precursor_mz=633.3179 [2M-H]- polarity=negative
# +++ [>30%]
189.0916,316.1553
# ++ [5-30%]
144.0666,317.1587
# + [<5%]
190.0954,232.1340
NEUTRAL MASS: 317.1627
FORMULA: C18H23NO4
GROUPS: carboxylic acid; amide; benzene ring; morpholine
NAME: 2-{4-[2-(1,2,3,4-tetrahydronaphthalen-1-yl)acetyl]morpholin-2-yl}acetic acid
SMILES: O=C(O)CC1CN(C(=O)CC2CCCc3ccccc32)CCO1
INSTRUMENT: Bruker timsTOF Pro 2
COLLISION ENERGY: 20/40/60 eV combined
CCS: 240.2
